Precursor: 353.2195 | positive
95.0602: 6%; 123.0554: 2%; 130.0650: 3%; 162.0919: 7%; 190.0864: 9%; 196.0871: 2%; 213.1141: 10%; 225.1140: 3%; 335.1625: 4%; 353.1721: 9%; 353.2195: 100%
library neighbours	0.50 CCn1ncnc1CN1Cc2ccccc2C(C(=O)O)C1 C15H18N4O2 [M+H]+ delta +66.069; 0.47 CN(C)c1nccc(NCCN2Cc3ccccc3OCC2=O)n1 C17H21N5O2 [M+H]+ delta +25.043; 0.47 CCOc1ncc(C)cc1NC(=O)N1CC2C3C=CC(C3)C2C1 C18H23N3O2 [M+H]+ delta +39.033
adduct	[M+Na]+
neutral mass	330.2307
formula	C20H30N2O2
fragments	213.1141 C14H15NO+, 190.0864 C11H12NO2+, 162.0919 C10H12NO+, 95.0602 C5H7N2+
smiles	N1(C(=O)CNC(=O)CC(C)(C)C)CCCC1CCc1ccccc1
instrument	Orbitrap ID-X
collision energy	stepped or merged NCE 20/45/60
